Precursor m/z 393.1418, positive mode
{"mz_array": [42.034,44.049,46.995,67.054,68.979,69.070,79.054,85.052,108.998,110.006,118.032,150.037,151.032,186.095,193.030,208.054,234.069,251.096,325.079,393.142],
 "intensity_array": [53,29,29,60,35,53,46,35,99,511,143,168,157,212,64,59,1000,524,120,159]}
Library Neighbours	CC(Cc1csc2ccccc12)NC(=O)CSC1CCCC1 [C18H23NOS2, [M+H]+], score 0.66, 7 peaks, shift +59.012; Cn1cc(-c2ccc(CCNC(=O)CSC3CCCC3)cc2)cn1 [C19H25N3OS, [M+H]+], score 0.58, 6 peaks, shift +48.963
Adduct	[M+H]+
Formula	C18H24N4O2S2
Fragments	251.096 C11H15N4OS+, 234.069 C11H12N3OS+, 110.006 C5H4NS+
Smiles	O=C(CSC1CCCC1)NCCn1nc(-c2cccs2)n(C2CC2)c1=O
Instrument	Orbitrap ID-X, MSn scans merged into one pseudo-MS2
Collision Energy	merged NCE 20/30/40/60
